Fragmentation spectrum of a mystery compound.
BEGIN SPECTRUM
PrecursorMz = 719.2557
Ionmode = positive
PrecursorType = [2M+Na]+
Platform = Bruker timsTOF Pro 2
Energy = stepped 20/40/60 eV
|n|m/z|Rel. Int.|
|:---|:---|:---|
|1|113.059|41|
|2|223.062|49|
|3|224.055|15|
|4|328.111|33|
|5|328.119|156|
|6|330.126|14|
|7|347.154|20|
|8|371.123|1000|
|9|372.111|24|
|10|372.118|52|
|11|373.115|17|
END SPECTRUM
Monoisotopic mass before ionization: 348.1335
Peak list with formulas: 371.123 C18H16N6NaO2+
Anyone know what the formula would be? C18H16N6O2
Total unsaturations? 14
SMILES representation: COc1cccc(-c2noc(NCc3cccc(-c4nnc[nH]4)c3)n2)c1
